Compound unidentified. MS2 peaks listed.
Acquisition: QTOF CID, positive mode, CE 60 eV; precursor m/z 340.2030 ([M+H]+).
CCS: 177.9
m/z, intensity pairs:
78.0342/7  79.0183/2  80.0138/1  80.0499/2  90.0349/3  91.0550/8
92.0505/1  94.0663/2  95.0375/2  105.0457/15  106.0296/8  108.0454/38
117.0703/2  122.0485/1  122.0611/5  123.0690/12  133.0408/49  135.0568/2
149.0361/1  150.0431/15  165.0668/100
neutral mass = 339.1947
precursor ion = C20H26N3O2+
fragments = 165.0668 C8H9N2O2+; 133.0408 C7H5N2O+; 108.0454 C6H6NO+
formula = C20H25N3O2
rdbe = 10
groups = methoxy; urea; benzene ring; pyridine; piperidine
smiles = COc1ccc(CNC(=O)N2CCCC(C)(c3ccccc3)C2)cn1
